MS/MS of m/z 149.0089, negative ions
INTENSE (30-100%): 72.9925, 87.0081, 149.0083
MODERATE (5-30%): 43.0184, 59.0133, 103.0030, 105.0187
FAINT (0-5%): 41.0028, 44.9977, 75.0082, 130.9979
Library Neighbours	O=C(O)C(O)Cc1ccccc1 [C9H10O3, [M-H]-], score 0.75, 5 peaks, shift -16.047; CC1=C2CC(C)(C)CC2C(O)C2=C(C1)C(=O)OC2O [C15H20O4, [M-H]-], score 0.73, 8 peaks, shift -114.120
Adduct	[M-H]-
Candidate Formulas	C4H6O6 (-1.7 ppm)
Formula	C4H6O6
Diagnostic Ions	59.0133 = acetate or sugar cross-ring ion
Class	Carbohydrates and carbohydrate conjugates
Np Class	Fatty acids / Fatty Acids and Conjugates
Name	Tartaric acid
Smiles	O=C(O)C(O)C(O)C(=O)O
Reported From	Punica granatum, Vitis vinifera and others
Instrument	Orbitrap ID-X
Collision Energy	NCE 20
